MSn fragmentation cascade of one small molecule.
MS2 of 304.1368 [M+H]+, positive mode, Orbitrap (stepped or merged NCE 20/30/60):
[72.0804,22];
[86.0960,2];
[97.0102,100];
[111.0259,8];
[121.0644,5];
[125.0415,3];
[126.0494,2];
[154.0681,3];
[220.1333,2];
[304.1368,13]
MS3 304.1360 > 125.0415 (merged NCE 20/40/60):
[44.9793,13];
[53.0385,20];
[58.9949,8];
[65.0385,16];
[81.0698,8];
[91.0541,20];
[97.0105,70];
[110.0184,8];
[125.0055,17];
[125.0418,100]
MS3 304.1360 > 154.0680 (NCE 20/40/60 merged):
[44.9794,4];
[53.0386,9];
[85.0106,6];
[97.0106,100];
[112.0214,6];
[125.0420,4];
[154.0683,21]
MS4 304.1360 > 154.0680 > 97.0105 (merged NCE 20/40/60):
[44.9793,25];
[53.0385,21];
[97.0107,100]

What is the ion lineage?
C17H22NO2S+ -(C10H13NO2)-> C7H9S+
C17H22NO2S+ -(C9H10O2)-> C8H12NS+ -(C3H7N)-> C5H5S+
{"formula": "C17H21NO2S", "smiles": "CC(Oc1ccccc1)C(=O)N(CCC)Cc1ccsc1"}
